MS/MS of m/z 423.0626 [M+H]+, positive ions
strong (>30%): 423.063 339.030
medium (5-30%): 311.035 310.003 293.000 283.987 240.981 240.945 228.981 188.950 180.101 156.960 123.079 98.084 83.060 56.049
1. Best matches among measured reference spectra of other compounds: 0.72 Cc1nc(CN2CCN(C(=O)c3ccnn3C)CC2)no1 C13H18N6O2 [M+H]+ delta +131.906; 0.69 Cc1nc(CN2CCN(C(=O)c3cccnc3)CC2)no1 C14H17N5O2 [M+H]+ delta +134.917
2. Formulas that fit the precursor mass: C11H21Cl2F4N2O4P (+0.3 ppm), C18H16Cl2N4O4 (+1.1 ppm), C14H17ClF2N6OS2 (-2.0 ppm), C12H17ClF2N2O10 (+3.2 ppm); 154 CHNOPSFCl formulas within 5 ppm
3. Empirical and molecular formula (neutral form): C18H16Cl2N4O4
4. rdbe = 12
5. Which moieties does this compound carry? amide; tertiary amine; benzene ring; piperazine; aryl chloride
6. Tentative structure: Cc1nonc1CN1CCN(C(=O)c2cc(=O)c3cc(Cl)cc(Cl)c3o2)CC1
7. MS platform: Orbitrap ID-X, MSn scans merged into one pseudo-MS2
8. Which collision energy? merged NCE 20/30/40/60
